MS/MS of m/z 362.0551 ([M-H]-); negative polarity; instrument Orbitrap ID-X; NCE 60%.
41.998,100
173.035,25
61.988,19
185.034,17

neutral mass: 363.0622
formula: C16H14ClN3O5
fragments: 173.035 C9H5N2O2-; 41.998 CNO-
diagnostic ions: 41.998 = cyanate
name: TNF-alpha-IN-1
smiles: O=C(CCl)NCc1cccc2c1C(=O)N(C1CCC(=O)NC1=O)C2=O
